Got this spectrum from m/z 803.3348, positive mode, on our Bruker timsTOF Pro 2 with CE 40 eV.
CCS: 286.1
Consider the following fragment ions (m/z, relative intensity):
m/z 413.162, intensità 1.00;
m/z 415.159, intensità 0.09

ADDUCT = [2M+Na]+
FORMULA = C19H26N4O3S
